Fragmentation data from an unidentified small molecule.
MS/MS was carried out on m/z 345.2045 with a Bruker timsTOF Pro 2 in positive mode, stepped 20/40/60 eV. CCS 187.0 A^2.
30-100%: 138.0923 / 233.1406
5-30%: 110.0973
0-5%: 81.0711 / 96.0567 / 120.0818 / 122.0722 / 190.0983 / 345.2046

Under [M+H]+, neutral M equals 345.2045 - 1.0073 = 344.1972 Da.
The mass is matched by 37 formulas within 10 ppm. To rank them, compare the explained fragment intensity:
C14H25FN6O3 0.0 ppm, 100%
C17H24N6O2 +3.3 ppm, 100%
C15H29N4O3P -1.5 ppm, 99%
Tie-break: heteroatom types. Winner C17H24N6O2 (+3.3 ppm, RDBE 9); runner-up C14H25FN6O3 needs more element kinds.
Fragment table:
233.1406 C12H17N4O+, loss of C5H8N2O
138.0923 C8H12NO+, loss of C9H13N5O
110.0973 C7H12N+, loss of C10H13N5O2
96.0567 C4H6N3+, loss of C13H19N3O2
Q: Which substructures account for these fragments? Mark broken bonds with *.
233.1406 *C(C)N1CCC(C(=O)Nc2ncccn2)CC1
138.0923 *C(=O)C1CCN(C(*)C)CC1
110.0973 *C1CCN(C(*)C)CC1
96.0567 *Nc1ncccn1
Verdict: CCCc1noc(C(C)N2CCC(C(=O)Nc3ncccn3)CC2)n1 (formula C17H24N6O2).
